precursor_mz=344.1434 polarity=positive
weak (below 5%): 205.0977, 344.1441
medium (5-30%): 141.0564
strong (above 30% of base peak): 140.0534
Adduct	[M+H]+
Candidate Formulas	C18H21N3O2S (+2.0 ppm), C10H25N5O4S2 (+3.9 ppm), C12H24Cl2FN5O (+5.6 ppm), C11H21F3N5O2P (-6.9 ppm), C10H19F6N3O3 (+8.9 ppm); 60 CHNOPSFCl formulas within 10 ppm
Formula	C18H21N3O2S
Smiles	c1cc(C(=O)NC2CC2)ccc1C(=O)NC(C)(C)c1ncc(C)s1
Instrument	Bruker timsTOF Pro 2
Collision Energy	20 eV
Ccs	192.8
